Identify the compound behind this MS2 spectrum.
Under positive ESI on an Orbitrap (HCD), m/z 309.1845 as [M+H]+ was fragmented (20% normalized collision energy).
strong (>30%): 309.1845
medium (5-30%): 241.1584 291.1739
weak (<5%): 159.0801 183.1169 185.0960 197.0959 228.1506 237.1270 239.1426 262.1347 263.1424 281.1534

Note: [M+H]+ assumed; M = 309.1845 - 1.0073 = 308.1772 Da.
At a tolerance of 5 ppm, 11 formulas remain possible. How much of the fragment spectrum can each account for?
C11H22F2N6O2 0.0 ppm, 92%
C21H24O2 -1.3 ppm, 100%
C12H26FN4O2P -1.7 ppm, 97%
C13H26ClFN4O -2.3 ppm, 90%
Formula C21H24O2 matches the most product ion signal (-1.3 ppm, 10 rings plus double bonds).
Consistent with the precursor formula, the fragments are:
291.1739 C21H23O+, loss of water (H2O)
262.1347 C19H18O+, loss of C2H7O
241.1584 C17H21O+, loss of C4H4O
239.1426 C17H19O+, loss of C4H6O
Class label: Steroids and steroid derivatives / Estrane steroids
Identified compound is Gestrinone; C21H24O2; C#CC1(O)CCC2C3CCC4=CC(=O)CCC4=C3C=CC21CC
